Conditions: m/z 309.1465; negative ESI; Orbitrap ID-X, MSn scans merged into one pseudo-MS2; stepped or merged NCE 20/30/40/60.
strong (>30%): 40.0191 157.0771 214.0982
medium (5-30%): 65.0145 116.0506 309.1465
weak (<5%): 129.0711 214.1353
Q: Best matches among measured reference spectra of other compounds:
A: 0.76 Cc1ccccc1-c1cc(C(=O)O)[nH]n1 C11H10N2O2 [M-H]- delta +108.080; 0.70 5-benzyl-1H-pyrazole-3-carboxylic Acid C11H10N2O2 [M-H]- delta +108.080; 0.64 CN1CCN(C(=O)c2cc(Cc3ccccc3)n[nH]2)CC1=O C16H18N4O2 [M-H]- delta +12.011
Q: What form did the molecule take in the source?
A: [M-H]-
Q: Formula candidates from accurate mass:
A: C16H18N6O (-1.4 ppm), C21H20F2 (+1.5 ppm), C11H18F4N6 (+2.8 ppm), C14H27ClO5 (-3.0 ppm), C13H24F2N2O2S (+3.6 ppm); 15 CHNOPSFCl formulas within 5 ppm
Q: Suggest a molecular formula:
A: C16H18N6O
Q: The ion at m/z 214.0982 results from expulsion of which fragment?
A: C4H5N3
Q: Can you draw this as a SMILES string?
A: Cc1ccc(-c2cc(C(=O)N(C)Cc3n[nH]c(C)n3)[nH]n2)cc1
